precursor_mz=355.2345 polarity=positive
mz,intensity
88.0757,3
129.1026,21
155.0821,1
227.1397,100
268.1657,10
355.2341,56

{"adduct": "[M+H]+", "formula": "C17H30N4O4", "fragments": "268.1657 C13H22N3O3+; 227.1397 C11H19N2O3+; 129.1026 C6H13N2O+; 88.0757 C4H10NO+", "neutral_losses": "C4H9NO (morpholine) to 268.1657", "groups": "lactam, tertiary amine, urea, morpholine", "smiles": "CN1CCCC(NC(=O)NCC2(N3CCOCC3)CCOCC2)C1=O", "instrument": "Bruker timsTOF Pro 2", "collision_energy": "20 eV", "ccs": "182.8"}
